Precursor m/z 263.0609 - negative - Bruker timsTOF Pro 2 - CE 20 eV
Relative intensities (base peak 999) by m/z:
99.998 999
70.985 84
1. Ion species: [M-H]-
2. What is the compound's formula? C11H12N4O2S
3. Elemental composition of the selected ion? C11H11N4O2S-
4. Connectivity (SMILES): O=C(NCCc1cccc(O)c1)Nc1cnns1
